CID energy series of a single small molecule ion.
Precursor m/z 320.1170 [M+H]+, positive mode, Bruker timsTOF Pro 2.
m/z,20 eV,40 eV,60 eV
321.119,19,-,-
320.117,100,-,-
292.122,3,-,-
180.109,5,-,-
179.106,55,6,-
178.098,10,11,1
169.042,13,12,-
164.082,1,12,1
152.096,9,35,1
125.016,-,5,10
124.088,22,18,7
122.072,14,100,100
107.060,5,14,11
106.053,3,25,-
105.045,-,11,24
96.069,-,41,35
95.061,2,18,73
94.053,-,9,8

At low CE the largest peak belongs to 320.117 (C16H19ClN3O2+); by high CE, 122.072 (C6H8N3+) is largest.
Fragment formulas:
178.098 C9H12N3O+; 169.042 C9H10ClO+; 164.082 C8H10N3O+; 125.016 C7H6Cl+; 124.088 C6H10N3+; 122.072 C6H8N3+; 107.060 C6H7N2+; 106.053 C6H6N2+
Provide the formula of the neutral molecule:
C16H18ClN3O2
In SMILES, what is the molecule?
Cc1cc(Cl)ccc1OC(C)C(=O)N1CCc2[nH]ncc2C1
